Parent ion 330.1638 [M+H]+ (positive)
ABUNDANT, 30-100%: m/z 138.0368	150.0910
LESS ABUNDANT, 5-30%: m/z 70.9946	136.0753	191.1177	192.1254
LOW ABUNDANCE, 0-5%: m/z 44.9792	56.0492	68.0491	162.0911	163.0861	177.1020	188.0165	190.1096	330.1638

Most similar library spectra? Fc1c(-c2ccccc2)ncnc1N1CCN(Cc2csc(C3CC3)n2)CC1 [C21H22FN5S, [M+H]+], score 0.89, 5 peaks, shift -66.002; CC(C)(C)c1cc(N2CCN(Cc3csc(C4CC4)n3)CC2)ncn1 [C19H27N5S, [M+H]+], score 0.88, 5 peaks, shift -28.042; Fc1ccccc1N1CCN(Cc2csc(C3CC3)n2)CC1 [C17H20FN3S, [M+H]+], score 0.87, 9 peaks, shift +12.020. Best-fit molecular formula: C18H23N3OS. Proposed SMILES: COc1cccc(N2CCN(Cc3csc(C4CC4)n3)CC2)c1. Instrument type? Orbitrap ID-X. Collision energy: 45% (normalized).
